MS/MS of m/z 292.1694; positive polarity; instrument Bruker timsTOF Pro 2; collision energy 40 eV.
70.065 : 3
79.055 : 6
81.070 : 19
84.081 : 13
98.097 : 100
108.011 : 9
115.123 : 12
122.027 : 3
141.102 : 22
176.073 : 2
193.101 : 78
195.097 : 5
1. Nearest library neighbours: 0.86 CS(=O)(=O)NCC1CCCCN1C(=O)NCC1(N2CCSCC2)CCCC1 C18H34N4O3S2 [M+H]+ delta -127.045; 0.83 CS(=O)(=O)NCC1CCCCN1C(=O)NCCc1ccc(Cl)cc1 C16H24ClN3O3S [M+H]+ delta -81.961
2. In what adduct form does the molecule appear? [M+H]+
3. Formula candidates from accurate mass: C12H25N3O3S (+1.6 ppm), C15H21F4N (+3.8 ppm), C17H22FNO2 (-4.6 ppm); 14 CHNOPSFCl formulas within 10 ppm
4. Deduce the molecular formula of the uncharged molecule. C12H25N3O3S
5. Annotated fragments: 193.101 C7H17N2O2S+; 141.102 C7H13N2O+; 98.097 C6H12N+
6. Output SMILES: CCC(C)NC(=O)N1CCCCC1CNS(C)(=O)=O
